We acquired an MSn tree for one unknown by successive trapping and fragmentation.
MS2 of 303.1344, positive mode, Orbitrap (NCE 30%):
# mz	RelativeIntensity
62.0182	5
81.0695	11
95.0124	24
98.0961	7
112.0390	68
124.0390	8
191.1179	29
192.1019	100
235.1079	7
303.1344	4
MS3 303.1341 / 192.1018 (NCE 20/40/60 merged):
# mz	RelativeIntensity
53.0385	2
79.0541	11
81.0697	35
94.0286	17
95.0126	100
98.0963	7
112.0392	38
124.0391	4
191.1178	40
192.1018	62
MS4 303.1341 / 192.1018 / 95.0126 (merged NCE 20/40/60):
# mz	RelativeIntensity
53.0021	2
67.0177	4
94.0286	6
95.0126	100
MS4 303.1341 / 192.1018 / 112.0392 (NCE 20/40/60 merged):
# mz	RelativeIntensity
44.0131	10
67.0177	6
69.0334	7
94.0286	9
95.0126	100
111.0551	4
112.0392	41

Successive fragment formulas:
C16H19N2O4+, minus C5H5NO2 gives C11H14NO2+, minus C6H11N gives C5H3O2+
C16H19N2O4+, minus C5H5NO2 gives C11H14NO2+, minus C6H8 gives C5H6NO2+
What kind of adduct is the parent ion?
[M+H]+
Identify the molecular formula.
C16H18N2O4
What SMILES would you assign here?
O=C(NC1CCCCC1NC(=O)c1ccco1)c1ccco1
Name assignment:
N-[2-(2-furoylamino)cyclohexyl]-2-furamide
